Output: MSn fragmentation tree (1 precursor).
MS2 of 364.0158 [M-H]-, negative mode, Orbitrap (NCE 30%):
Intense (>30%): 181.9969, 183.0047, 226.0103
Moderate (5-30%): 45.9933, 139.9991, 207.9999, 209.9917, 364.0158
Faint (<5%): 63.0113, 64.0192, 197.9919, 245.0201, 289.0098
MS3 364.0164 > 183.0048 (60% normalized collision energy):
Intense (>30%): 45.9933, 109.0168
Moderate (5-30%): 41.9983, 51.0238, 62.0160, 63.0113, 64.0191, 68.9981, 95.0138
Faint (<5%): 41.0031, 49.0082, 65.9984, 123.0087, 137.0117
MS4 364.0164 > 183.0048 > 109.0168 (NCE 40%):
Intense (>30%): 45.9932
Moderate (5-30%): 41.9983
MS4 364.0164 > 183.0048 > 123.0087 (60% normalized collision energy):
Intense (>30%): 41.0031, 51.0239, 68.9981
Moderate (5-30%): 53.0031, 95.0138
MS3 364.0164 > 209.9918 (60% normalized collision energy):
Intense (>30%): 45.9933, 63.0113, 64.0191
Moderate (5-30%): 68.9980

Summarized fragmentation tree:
C12H6N5O9- -(C6H3N3O4)-> C6H3N2O5- -(CNO3)-> C5H3NO2-
C12H6N5O9- -(C6H3N3O4)-> C6H3N2O5- -(N2O2)-> C6H3O3-
C12H6N5O9- -(C5H4N3O3)-> C7H2N2O6-
Determine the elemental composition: C12H7N5O9
Is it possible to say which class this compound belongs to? Benzenoids > Phenols > Nitrophenols
Identified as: Nifursol
Identify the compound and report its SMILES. O=C(NN=Cc1ccc([N+](=O)[O-])o1)c1cc([N+](=O)[O-])cc([N+](=O)[O-])c1O
